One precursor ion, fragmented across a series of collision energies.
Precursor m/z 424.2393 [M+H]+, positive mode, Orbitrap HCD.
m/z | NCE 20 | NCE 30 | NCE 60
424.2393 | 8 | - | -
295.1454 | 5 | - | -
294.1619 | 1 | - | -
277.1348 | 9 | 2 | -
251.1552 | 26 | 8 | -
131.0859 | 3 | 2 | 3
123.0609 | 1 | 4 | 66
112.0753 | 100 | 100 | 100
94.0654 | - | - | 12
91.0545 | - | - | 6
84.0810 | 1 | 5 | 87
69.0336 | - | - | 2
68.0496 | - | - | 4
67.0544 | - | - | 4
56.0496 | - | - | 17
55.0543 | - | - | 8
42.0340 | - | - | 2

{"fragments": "251.1552 C14H20FN2O+, 123.0609 C8H8F+, 112.0753 C6H10NO+, 94.0654 C6H8N+, 84.0810 C5H10N+, 56.0496 C3H6N+", "formula": "C25H30FN3O2", "smiles": "Cc1ccc(CNC(=O)C2CCN(C(=O)NC3CC(c4ccccc4)C3)CC2)cc1F"}
